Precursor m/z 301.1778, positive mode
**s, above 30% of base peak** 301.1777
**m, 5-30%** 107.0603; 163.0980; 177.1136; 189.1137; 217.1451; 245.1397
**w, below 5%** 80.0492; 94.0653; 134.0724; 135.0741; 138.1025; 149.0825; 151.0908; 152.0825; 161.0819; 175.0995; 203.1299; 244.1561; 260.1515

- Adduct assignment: [M+H]+
- Molecular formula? C15H20N6O
- Which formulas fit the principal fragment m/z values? 217.1451 C12H17N4+, 203.1299 C11H15N4+, 189.1137 C10H13N4+, 177.1136 C9H13N4+, 163.0980 C8H11N4+, 161.0819 C8H9N4+, 149.0825 C7H9N4+, 107.0603 C6H7N2+
- Assign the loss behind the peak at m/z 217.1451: C3H4N2O
- Groups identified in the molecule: piperidine, pyrimidine
- Which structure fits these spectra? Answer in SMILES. Cc1noc(C2CCCN(c3cc(NC4CC4)ncn3)C2)n1
- Which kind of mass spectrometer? Bruker timsTOF Pro 2
- CE: stepped 20/40/60 eV
- CCS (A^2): 170.7
